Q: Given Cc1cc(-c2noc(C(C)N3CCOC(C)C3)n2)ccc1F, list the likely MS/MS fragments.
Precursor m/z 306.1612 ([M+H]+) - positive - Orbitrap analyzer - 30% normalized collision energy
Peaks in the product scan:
    128.1068|1.00 C7H14NO+
    131.0854|0.02
    135.1042|0.03
    221.0355|0.08
    265.0972|0.20
